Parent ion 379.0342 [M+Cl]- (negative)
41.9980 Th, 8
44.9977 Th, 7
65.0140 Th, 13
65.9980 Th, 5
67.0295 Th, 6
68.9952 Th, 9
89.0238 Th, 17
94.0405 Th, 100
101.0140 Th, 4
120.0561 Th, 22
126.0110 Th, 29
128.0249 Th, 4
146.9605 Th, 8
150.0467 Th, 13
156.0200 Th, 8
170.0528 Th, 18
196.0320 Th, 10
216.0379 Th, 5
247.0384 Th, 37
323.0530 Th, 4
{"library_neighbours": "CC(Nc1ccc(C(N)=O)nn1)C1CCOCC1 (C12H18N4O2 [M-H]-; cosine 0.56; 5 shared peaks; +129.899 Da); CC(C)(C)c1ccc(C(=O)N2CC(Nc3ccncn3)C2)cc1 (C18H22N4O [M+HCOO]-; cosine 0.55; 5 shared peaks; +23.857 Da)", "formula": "C14H12ClF3N4O", "fragments": "170.0528 C7H6F2N3-, 150.0467 C7H5FN3-, 120.0561 C6H6N3-, 94.0405 C4H4N3-, 65.0140 C3HN2-", "diagnostic_ions": "41.9980 = cyanate", "smiles": "c1(Cl)ccc(NC(=O)c2cnn3c2NCCC3C(F)(F)F)cc1", "name": "N-(4-chlorophenyl)-7-(trifluoromethyl)-4H,5H,6H,7H-pyrazolo[1,5-a]pyrimidine-3-carboxamide", "instrument": "Orbitrap ID-X", "collision_energy": "60% (normalized)"}
